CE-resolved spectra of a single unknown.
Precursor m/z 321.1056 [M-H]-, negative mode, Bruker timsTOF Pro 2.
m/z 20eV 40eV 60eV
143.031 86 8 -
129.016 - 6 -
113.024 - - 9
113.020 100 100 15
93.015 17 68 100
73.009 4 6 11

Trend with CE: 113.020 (C6H3F2-) dominant early, 93.015 (C6H2F-) dominant late.
Major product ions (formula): 143.031 C7H5F2O-, 113.020 C6H3F2-, 93.015 C6H2F-, 73.009 C6H-. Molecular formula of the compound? C16H16F2N2O3. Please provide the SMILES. CCOc1cc(CNC(=O)c2c(F)ccc(F)c2OC)ccn1.
